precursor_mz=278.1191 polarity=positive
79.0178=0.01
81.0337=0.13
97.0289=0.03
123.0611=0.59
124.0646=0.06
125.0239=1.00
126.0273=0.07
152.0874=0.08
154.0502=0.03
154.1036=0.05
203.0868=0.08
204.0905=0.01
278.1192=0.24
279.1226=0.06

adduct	[M+H]+
formula	C15H16FNO3
fragments	203.0868 C13H12FO+; 152.0874 C9H11FN+; 125.0239 C6H5O3+; 123.0611 C8H8F+; 81.0337 C5H5O+
smiles	Cc1ccc(F)c(CN(C)Cc2ccc(C(=O)O)o2)c1
instrument	Bruker timsTOF Pro 2
collision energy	20 eV
ccs	162.8
